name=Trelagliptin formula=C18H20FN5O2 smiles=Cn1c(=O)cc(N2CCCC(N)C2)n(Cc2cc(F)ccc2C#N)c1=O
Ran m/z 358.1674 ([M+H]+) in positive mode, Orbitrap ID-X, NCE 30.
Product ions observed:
- high, >30%: 341.1405 [C18H18FN4O2+] 358.1668 [C18H21FN5O2+]
- mid, 5-30%: 84.0806 [C5H10N+] 134.0399 [C8H5FN+] 151.0864 152.0504 207.1002 [C10H13N3O2+] 284.1196 [C16H15FN3O+]
